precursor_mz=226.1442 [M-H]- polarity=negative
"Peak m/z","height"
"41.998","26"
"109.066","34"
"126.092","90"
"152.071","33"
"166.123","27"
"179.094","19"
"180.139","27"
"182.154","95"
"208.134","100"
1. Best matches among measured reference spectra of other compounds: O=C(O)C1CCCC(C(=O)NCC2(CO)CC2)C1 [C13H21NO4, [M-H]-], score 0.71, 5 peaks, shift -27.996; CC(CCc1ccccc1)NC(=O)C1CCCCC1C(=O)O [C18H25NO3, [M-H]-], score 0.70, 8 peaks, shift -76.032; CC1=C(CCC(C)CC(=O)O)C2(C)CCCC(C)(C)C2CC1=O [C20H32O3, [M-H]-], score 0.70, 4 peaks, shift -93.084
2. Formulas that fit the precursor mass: C12H21NO3 (-2.9 ppm)
3. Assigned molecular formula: C12H21NO3
4. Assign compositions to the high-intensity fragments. 208.134 C12H18NO2-, 182.154 C11H20NO-, 126.092 C7H12NO-
5. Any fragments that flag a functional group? 41.998 = cyanate
6. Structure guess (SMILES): CC(C)(C)NC(=O)CC1(C(=O)O)CCCC1
7. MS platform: Orbitrap ID-X
8. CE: 45% (normalized)
